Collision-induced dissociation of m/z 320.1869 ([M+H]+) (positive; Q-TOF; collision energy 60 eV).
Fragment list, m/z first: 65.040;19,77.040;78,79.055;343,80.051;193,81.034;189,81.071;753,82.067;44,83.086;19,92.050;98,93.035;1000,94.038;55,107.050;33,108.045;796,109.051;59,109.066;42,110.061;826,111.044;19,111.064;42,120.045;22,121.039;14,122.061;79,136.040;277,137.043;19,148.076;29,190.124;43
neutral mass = 319.1784
precursor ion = C18H26NO4+
fragments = 110.061 C6H8NO+, 108.045 C6H6NO+, 93.035 C6H5O+, 81.071 C6H9+, 79.055 C6H7+
diagnostic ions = 77.040 = phenyl
formula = C18H25NO4
rdbe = 7
groups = carboxylic acid; amide; benzene ring
smiles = CCC(C)Oc1cccc(NC(=O)C2CCCCC2C(=O)O)c1
